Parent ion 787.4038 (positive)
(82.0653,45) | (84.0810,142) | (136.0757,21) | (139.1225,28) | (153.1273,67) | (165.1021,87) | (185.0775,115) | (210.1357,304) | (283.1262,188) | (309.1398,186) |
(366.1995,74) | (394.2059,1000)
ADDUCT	[2M+H]+
FORMULA	C19H25F2N5O2
FRAGMENTS	185.0775 C10H11F2O+; 84.0810 C5H10N+; 82.0653 C5H8N+
DIAGNOSTIC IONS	84.0810 = tetrahydropyridinium (piperidine type)
SMILES	c1cccc(OC(F)F)c1C(CC)NC(=O)c1nnn(C2CCNCC2)c1C
INSTRUMENT	Bruker timsTOF Pro 2
COLLISION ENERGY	40 eV
CCS	286.2
